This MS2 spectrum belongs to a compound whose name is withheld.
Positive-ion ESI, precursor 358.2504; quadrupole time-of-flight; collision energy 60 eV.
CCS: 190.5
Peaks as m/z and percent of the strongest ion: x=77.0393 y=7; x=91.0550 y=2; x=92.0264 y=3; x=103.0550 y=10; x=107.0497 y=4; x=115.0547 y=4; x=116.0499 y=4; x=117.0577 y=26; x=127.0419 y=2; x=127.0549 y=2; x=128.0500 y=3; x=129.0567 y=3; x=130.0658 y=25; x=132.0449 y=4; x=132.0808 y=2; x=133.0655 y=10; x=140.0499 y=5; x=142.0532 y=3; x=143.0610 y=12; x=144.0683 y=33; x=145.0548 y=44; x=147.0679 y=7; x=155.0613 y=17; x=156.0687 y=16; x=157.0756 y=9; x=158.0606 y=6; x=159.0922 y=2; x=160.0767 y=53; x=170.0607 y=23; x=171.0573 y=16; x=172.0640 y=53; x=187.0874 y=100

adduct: [M+H]+
formula: C21H31N3O2
smiles: COc1cccc(-c2nn(C(C)(C)C)cc2CN2CC(C)C(CO)C2)c1
